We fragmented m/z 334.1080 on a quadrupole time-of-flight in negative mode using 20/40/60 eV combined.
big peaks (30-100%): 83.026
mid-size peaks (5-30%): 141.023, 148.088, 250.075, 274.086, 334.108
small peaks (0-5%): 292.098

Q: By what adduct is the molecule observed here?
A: [M-H]-
Q: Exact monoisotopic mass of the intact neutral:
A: 335.1149
Q: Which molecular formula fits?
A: C15H18ClN5O2
Q: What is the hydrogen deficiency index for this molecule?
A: 9
Q: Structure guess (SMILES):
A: N(C(=O)c1[nH]nc(C2CC2)c1Cl)C1(c2noc(C)n2)CCCC1
Q: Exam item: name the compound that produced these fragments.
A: 4-chloro-3-cyclopropyl-N-[1-(5-methyl-1,2,4-oxadiazol-3-yl)cyclopentyl]-1H-pyrazole-5-carboxamide
